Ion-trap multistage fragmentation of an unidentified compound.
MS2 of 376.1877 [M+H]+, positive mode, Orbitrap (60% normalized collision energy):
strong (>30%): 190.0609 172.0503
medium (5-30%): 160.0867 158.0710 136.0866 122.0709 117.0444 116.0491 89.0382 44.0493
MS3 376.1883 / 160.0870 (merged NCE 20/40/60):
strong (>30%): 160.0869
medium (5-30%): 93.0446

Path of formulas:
C20H22N7O+, minus C11H12N4O gives C9H10N3+
1. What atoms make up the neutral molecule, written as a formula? C20H21N7O
2. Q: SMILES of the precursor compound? Cc1ccnc(N2CC3CN(C(=O)c4cnn(-c5ccccc5)n4)CC3C2)n1
